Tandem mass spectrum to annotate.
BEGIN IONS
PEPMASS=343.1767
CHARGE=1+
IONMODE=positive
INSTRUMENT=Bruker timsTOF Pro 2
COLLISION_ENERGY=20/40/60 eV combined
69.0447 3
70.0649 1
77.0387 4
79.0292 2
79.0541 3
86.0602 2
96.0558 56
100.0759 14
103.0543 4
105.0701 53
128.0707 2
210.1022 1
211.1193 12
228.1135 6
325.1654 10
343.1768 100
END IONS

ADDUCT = [M+H]+
FORMULA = C18H22N4O3
SMILES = Cc1ccccc1CC(=O)Nc1ccn(CC(=O)N2CCOCC2)n1
NAME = 2-(2-methylphenyl)-N-{1-[2-(morpholin-4-yl)-2-oxoethyl]-1H-pyrazol-3-yl}acetamide
